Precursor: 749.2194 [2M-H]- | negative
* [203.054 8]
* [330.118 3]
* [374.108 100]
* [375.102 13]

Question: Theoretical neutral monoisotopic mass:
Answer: 375.1140
Question: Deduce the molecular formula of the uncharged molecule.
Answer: C19H21NO5S
Question: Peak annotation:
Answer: 374.108 C19H20NO5S-, 203.054 C12H11OS-
Question: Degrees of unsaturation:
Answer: 10
Question: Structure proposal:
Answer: c1(C)sc(C(=O)N2CC(C)OC(C(=O)O)C2)cc1-c1ccc(OC)cc1
Question: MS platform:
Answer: Bruker timsTOF Pro 2
Question: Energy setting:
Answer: stepped 20/40/60 eV
Question: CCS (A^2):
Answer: 259.1
